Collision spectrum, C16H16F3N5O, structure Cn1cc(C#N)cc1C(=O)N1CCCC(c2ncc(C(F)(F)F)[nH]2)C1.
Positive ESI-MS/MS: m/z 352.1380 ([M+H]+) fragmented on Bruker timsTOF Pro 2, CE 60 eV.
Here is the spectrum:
strong (>30%): 78.035 105.045 133.040 [C7H5N2O+]
medium (5-30%): 149.033 [C5H4F3N2+] 155.042 163.058 168.050 181.058 183.073 187.048 [C8H6F3N2+] 189.064 [C8H8F3N2+] 203.080 [C9H10F3N2+]
weak (<5%): 129.026 [C5H3F2N2+] 143.042 [C6H5F2N2+] 175.049 [C7H6F3N2+] 201.064 [C9H8F3N2+]
